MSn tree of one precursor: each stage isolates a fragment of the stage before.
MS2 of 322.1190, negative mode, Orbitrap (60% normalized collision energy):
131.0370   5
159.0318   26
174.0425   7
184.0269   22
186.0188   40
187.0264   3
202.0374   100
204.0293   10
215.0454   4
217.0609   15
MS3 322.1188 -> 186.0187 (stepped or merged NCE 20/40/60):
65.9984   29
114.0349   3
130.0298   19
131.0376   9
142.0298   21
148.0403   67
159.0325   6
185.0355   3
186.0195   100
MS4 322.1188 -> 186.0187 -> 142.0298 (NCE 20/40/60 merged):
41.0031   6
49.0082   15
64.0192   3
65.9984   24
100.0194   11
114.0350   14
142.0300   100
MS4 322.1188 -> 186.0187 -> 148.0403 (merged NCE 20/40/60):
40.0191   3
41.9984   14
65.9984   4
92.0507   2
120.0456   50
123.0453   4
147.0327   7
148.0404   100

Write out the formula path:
C18H16N3O3- -(C8H12N2)-> C10H4NO3- -(CO2)-> C9H4NO-
1. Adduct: [M-H]-
2. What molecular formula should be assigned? C18H17N3O3
3. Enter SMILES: COc1ccc2c(=O)c(C(=O)NCCc3ccccn3)c[nH]c2c1
